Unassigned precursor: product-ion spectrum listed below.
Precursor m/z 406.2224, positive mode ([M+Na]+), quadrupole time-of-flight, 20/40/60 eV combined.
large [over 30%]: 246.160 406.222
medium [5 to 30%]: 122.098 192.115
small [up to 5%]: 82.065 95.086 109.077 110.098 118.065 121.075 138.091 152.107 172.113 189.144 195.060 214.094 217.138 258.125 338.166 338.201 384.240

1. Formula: C21H29N5O2
2. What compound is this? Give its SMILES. C1CCC(c2noc(CN3CC4CCCC4(c4nc(CC5CC5)no4)C3)n2)C1
